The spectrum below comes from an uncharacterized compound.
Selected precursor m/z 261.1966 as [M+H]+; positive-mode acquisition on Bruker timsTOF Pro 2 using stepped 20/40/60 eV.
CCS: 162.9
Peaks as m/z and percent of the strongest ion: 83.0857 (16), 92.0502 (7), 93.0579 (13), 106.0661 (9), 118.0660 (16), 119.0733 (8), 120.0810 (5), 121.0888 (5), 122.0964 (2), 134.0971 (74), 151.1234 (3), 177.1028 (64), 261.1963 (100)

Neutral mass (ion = [M+H]+): 261.1966 - 1.0073 = 260.1893 Da.
At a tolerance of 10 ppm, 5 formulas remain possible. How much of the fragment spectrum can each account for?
C16H24N2O +1.8 ppm, 100%
C13H25FN2O2 -2.6 ppm, 11%
C14H29O2P -4.6 ppm, 36%
C9H21FN8 +7.7 ppm, 50%
The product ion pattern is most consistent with C16H24N2O (mass error +1.8 ppm, RDBE 6).
Subformula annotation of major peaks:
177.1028 C10H13N2O+, loss of C6H12
134.0971 C9H12N+, loss of C7H13NO
121.0888 C8H11N+, loss of C8H14NO
119.0733 C8H9N+, loss of C8H16NO
118.0660 C8H8N+, loss of C8H17NO
106.0661 C7H8N+, loss of C9H17NO
93.0579 C6H7N+, loss of C10H18NO
92.0502 C6H6N+, loss of C10H19NO
83.0857 C6H11+, loss of C10H14N2O
For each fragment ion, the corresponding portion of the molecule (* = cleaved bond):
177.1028 *C(=O)NCC(C)(C)c1ccccn1
134.0971 *CC(C)(C)c1ccccn1
121.0888 *C(C)(C)c1ccccn1
119.0733 *C(C)(C)c1ccccn1
Result: 2-cyclopropyl-2-methyl-N-[2-methyl-2-(pyridin-2-yl)propyl]propanamide | C16H24N2O | CC(C)(CNC(=O)C(C)(C)C1CC1)c1ccccn1
